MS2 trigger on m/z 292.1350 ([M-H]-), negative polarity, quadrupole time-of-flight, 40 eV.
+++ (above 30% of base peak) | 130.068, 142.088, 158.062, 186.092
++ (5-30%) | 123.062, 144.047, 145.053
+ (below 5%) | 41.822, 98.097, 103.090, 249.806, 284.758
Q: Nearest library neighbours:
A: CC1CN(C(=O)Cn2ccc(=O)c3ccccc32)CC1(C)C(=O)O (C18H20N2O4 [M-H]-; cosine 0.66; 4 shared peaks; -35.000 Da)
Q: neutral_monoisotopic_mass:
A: 293.1427
Q: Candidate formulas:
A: C12H19N7S (0.0 ppm), C16H20FNO3 (-1.5 ppm), C13H21F2NO4 (-5.4 ppm); 20 CHNOPSFCl formulas within 10 ppm
Q: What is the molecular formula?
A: C16H20FNO3
Q: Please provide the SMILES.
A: c1cccc(C(C)C(=O)N(CC(C)C(=O)O)C2CC2)c1F
